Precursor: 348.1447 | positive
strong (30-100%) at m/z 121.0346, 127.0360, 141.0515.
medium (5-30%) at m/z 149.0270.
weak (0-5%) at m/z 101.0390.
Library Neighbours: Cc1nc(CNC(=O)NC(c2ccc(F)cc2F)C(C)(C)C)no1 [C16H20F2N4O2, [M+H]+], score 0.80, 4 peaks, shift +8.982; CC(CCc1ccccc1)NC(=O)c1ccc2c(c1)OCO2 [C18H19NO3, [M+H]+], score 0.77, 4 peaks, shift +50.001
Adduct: [M+H]+
Candidate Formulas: C14H18ClN9 (+0.2 ppm), C19H25NOS2 (-1.0 ppm), C16H23F2NO3S (+2.2 ppm), C14H23ClFN5S (+7.9 ppm); 65 CHNOPSFCl formulas within 10 ppm
Formula: C16H23F2NO3S
Smiles: CC(C)(C)C(NC(=O)CCCS(C)(=O)=O)c1ccc(F)cc1F
Instrument: Bruker timsTOF Pro 2
Collision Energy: 40 eV
Ccs: 180.1
